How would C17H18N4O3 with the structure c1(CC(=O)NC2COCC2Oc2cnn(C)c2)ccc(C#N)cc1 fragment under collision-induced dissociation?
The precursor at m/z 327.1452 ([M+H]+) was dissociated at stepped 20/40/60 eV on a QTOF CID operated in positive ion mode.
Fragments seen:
- >30%: 327.1460 [C17H19N4O3+]	116.0498 [C8H6N+]	167.0821 [C8H11N2O2+]	184.1087 [C8H14N3O2+]
- 5-30%: 111.0558 [C5H7N2O+]	309.1357 [C17H17N4O2+]	99.0556 [C4H7N2O+]	149.0719 [C8H9N2O+]	89.0389 [C7H5+]	139.0870 [C7H11N2O+]	166.0978 [C8H12N3O+]	161.0717 [C9H9N2O+]	140.0829 [C6H10N3O+]	137.0716 [C7H9N2O+]	123.0564 [C6H7N2O+]	112.0761 [C6H10NO+]
CCS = 171.7
